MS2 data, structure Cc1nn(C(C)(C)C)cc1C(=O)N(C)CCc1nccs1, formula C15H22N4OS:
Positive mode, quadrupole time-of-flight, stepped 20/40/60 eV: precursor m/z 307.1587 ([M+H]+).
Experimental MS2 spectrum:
Abundant: [109.0405 [C5H5N2O+],165.1031 [C9H13N2O+]]
Less abundant: [112.0224 [C5H6NS+],196.1450 [C10H18N3O+],307.1590 [C15H23N4OS+]]
Low abundance: [82.0289 [C4H4NO+],140.0826 [C6H10N3O+]]
CCS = 179.0
